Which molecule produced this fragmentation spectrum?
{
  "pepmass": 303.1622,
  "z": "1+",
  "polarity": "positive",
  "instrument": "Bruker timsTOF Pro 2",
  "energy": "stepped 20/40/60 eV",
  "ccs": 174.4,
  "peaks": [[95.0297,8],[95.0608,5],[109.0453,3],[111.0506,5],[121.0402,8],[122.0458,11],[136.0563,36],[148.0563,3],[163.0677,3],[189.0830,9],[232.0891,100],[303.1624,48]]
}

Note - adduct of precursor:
[M+H]+
Exact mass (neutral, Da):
302.1543
Any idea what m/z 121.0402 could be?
C6H5N2O+
Which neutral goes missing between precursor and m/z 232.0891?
C4H9N
What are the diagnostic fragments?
109.0453 = fluorobenzyl
Formula:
C16H19FN4O
Compute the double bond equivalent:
9
Which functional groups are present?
urea, benzene ring, pyrazole, aryl fluoride
Structure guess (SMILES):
C=C(C)CNC(=O)Nc1c(C)nn(-c2ccccc2F)c1C
